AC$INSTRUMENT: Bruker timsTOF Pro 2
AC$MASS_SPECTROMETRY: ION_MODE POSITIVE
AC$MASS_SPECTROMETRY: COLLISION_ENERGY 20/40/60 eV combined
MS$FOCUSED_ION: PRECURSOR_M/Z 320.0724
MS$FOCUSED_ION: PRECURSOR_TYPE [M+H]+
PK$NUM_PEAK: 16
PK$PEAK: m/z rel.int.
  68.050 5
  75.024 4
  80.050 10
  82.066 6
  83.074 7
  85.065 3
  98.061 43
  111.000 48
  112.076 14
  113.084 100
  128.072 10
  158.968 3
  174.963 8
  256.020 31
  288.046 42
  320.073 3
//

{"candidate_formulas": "C10H13N3O9 (-0.2 ppm), C12H16ClFN3O2P (-0.5 ppm), C13H18ClNO4S (+1.9 ppm), C9H8F3N7O3 (+3.3 ppm); 73 CHNOPSFCl formulas within 10 ppm", "formula": "C13H18ClNO4S", "fragments": "113.084 C6H11NO+; 111.000 C6H4Cl+; 98.061 C5H8NO+", "smiles": "c1c(Cl)cccc1S(=O)(=O)N1CC(OC)CC1COC"}
